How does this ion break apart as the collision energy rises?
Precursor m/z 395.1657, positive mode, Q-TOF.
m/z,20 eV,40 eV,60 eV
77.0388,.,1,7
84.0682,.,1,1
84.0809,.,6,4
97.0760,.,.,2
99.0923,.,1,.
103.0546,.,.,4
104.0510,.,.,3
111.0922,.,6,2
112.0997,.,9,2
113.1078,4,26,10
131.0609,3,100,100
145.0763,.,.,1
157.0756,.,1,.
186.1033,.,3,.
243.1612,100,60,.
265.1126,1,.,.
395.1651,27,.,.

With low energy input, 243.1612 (C14H19N4+) is the prominent product ion; with high energy input, 131.0609 (C8H7N2+) is.
{"adduct": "[M+H]+", "fragments": "243.1612 C14H19N4+; 131.0609 C8H7N2+; 113.1078 C6H13N2+", "formula": "C20H22N6OS", "smiles": "CC(c1nc(-c2cccs2)no1)N1CCN(Cc2ccc3cn[nH]c3c2)CC1", "name": "6-[(4-{1-[3-(thiophen-2-yl)-1,2,4-oxadiazol-5-yl]ethyl}piperazin-1-yl)methyl]-1H-indazole"}
